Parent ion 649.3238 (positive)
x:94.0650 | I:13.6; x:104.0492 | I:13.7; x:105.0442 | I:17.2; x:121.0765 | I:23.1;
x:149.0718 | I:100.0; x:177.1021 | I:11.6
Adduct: [2M+H]+
Formula: C18H20N4O2
Fragments: 149.0718 C8H9N2O+, 121.0765 C7H9N2+, 105.0442 C6H5N2+
Groups: amide; lactam; benzene ring; pyrazole
Smiles: CC1CN(C(=O)C2CC2c2cnn(C)c2)c2ccccc2NC1=O
Instrument: Bruker timsTOF Pro 2
Collision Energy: 60 eV
Ccs: 250.4
